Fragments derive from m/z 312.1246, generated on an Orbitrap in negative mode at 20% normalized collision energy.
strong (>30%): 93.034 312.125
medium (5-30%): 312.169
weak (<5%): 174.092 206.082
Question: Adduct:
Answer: [M-H]-
Question: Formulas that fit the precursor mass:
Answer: C10H21ClFN5O3 (+0.6 ppm), C9H21FN5O4P (+1.1 ppm), C18H19NO4 (+1.5 ppm), C13H20ClN5O2 (+4.2 ppm), C12H20N5O3P (+4.8 ppm); 17 CHNOPSFCl formulas within 5 ppm
Question: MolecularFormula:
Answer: C18H19NO4
Question: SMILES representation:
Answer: O=C(O)c1cccc(OCCN2CCOc3ccccc3C2)c1
